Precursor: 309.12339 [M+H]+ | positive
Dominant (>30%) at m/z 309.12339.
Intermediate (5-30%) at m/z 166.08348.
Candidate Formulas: C18H16N2O3 (+0.1 ppm), C16H18F2N2S (+0.8 ppm), C8H14F2N8O3 (+1.4 ppm), C13H16F4N2O2 (+4.3 ppm); 22 CHNOPSFCl formulas within 5 ppm
Formula: C18H16N2O3
Instrument: Orbitrap ID-X
Collision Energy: NCE 20%
